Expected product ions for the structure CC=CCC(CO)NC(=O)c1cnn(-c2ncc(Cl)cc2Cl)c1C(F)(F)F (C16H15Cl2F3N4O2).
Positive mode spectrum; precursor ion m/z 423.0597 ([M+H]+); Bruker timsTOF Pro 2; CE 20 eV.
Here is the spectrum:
307.960	100	C10H3Cl2F3N3O+
423.060	91	C16H16Cl2F3N4O2+
405.050	21	C16H14Cl2F3N4O+
324.987	17	C10H6Cl2F3N4O+
98.097	12	C6H12N+
366.998	11	C12H8Cl2F3N4O2+
304.981	7
81.070	5	C6H9+
Collision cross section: 190.1
